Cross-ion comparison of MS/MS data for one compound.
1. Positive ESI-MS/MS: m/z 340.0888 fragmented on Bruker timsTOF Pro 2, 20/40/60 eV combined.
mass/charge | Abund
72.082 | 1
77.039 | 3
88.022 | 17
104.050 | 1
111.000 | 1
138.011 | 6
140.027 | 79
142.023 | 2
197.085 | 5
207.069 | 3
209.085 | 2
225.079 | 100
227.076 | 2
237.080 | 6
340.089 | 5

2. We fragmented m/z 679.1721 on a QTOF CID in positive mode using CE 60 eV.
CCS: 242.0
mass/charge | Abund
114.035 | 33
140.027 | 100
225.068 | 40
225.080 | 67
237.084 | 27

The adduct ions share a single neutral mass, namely 339.0815 from 340.0888 as [M+H]+, 339.0824 from 679.1721 as [2M+H]+.
Q: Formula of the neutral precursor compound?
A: C15H18ClN3O2S
Q: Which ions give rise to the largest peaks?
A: from the [2M+H]+ precursor, 225.080 C11H14ClN2O+, 140.027 C7H7ClN+, 114.035 C8H4N+
Q: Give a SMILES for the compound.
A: C1NC(C(=O)N(C)C2CCN(c3ccccc3Cl)C2=O)CS1
